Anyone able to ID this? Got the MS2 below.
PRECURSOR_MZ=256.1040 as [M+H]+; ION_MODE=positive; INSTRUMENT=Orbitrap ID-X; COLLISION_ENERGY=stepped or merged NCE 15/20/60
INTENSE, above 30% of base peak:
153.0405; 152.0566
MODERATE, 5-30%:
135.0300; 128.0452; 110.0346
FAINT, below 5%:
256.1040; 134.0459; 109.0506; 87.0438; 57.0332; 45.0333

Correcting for [M+H]+, the parent compound comes out at 256.1040 - 1.0073 = 255.0967 Da.
Filtering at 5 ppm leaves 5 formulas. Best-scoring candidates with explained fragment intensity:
C9H13N5O4 -0.1 ppm, 100%
C7H15F2N5OS +0.7 ppm, 2%
C9H21NO3S2 +1.7 ppm, 90%
C11H20Cl2FN +4.1 ppm, 0%
A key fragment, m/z 109.0506, matches C4H5N4+ derived from C9H13N5O4 and has no counterpart in C9H21NO3S2.
Formula C9H13N5O4 matches the most product ion signal (-0.1 ppm, 6 rings plus double bonds).
Here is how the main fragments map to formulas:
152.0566 C5H6N5O+, loss of C4H8O3; protonated guanine
135.0300 C5H3N4O+, loss of C4H11NO3
Fragment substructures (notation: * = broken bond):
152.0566 *n1cnc2c(=O)nc(N)[nH]c21
135.0300 *c1nc(=O)c2ncn(*)c2[nH]1
The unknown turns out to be Ganciclovir; its formula is C9H13N5O4 and its SMILES is Nc1nc(=O)c2ncn(COC(CO)CO)c2[nH]1.
